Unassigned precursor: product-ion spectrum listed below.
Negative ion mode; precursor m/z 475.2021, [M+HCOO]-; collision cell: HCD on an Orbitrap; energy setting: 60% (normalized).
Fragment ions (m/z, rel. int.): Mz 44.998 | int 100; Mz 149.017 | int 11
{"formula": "C22H30N4O3S", "smiles": "CCOC(=O)C1CCC(CNC(=O)N2CCCn3nc(-c4cccs4)cc3C2)CC1"}
